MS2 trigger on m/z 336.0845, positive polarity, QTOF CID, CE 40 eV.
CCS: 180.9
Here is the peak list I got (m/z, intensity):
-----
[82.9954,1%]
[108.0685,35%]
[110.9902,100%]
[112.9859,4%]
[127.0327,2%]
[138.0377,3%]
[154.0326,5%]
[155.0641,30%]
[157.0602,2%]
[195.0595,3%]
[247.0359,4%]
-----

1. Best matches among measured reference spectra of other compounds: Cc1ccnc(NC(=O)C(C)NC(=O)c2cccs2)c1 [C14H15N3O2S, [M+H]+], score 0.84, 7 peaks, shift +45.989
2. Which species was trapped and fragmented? [M+H]+
3. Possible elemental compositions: C12H10FN7O4 (-1.8 ppm), C15H17N3O2S2 (+3.0 ppm), C9H20Cl2FN5OS (+6.7 ppm), C10H15F2N7S2 (-7.8 ppm), C9H14ClN7O5 (+8.1 ppm); 88 CHNOPSFCl formulas within 10 ppm
4. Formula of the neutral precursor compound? C15H17N3O2S2
5. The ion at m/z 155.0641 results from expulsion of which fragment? C8H7NO2S
6. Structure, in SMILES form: CSCc1ccnc(NC(=O)C(C)NC(=O)c2cccs2)c1
7. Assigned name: N-{4-[(methylsulfanyl)methyl]pyridin-2-yl}-2-[(thiophen-2-yl)formamido]propanamide
